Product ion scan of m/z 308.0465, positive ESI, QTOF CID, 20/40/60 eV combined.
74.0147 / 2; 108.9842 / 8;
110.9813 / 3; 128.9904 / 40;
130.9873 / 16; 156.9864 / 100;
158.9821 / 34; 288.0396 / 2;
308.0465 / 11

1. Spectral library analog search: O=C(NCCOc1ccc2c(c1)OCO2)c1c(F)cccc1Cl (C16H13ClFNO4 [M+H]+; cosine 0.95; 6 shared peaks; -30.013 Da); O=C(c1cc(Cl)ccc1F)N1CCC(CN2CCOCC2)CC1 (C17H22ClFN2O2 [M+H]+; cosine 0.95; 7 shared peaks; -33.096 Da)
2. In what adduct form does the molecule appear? [M+H-NH3]+
3. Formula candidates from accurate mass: C13H13ClF4N2O (+1.6 ppm), C13H10F2N4O4 (-3.8 ppm), C7H18ClFN4O5S (-3.9 ppm), C11H12N6O4S (+5.2 ppm); 87 CHNOPSFCl formulas within 10 ppm
4. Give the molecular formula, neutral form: C13H13ClF4N2O
5. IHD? 6
6. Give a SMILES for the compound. C(F)(F)(F)C1CCC(N)CN1C(=O)c1cccc(F)c1Cl
